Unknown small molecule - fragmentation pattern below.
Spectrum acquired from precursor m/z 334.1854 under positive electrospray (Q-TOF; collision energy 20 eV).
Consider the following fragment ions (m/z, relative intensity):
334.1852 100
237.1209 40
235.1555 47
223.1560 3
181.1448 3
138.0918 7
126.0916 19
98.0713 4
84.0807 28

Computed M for [M+H]+: 334.1854 - 1.0073 = 333.1781
Elemental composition C14H22F3N5O (+1.4 ppm, RDBE 5), picked from 24 formulas within 10 ppm.
Explaining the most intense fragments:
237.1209 C10H16F3N2O+, loss of C4H7N3
235.1555 C12H19N4O+, loss of C2H4F3N
138.0918 C8H12NO+, loss of C6H11F3N4
126.0916 C7H12NO+, loss of C7H11F3N4
84.0807 C5H10N+, loss of C9H13F3N4O; tetrahydropyridinium (piperidine type)
Structural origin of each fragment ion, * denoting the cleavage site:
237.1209 *C1CCCN(C(=O)CCNCC(F)(F)F)C1
235.1555 *CCC(=O)N1CCCC(n2nc(C)nc2C)C1
138.0918 *CCC(=O)N1CCCC(*)C1
126.0916 *CC(=O)N1CCCC(*)C1
The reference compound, Cc1nc(C)n(C2CCCN(C(=O)CCNCC(F)(F)F)C2)n1, has the formula C14H22F3N5O.
